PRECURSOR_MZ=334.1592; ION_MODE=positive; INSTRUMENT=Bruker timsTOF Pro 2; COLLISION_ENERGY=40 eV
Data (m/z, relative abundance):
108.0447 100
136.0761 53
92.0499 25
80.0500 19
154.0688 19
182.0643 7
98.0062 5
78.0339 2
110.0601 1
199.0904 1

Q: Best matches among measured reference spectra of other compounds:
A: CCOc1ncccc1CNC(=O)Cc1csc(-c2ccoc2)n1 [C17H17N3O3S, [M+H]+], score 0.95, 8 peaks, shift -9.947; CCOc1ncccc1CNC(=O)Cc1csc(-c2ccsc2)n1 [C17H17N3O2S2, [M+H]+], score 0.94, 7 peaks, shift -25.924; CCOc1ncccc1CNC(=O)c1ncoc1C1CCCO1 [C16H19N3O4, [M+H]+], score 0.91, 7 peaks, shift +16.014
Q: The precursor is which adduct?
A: [M+H]+
Q: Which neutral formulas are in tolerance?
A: C17H23N3O2S (+2.5 ppm), C18H24NO3P (+7.6 ppm), C9H22ClF2N7O2 (+8.3 ppm), C16H22F3NO3 (-9.8 ppm); 48 CHNOPSFCl formulas within 10 ppm
Q: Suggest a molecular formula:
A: C17H23N3O2S
Q: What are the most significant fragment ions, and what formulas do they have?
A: 154.0688 C8H12NS+, 136.0761 C8H10NO+, 108.0447 C6H6NO+, 92.0499 C6H6N+, 80.0500 C5H6N+
Q: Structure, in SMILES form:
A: N(Cc1cccnc1OCC)C(=O)Cc1csc(C(C)(C)C)n1
